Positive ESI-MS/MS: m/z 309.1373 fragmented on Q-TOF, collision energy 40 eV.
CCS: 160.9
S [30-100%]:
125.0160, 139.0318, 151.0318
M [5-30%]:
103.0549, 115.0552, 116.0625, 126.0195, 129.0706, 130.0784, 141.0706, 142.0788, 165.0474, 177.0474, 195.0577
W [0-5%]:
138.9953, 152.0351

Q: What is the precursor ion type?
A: [M+H]+
Q: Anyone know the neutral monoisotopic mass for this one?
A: 308.1292
Q: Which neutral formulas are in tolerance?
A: C12H22FN2O4P (-0.3 ppm), C16H21ClN2O2 (+2.8 ppm), C10H16N10S (+6.5 ppm), C13H25ClN2O2S (-8.1 ppm); 35 CHNOPSFCl formulas within 10 ppm
Q: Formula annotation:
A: C16H21ClN2O2
Q: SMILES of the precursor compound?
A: O=C(N1CCNCC1)C1(c2ccccc2Cl)CCOCC1
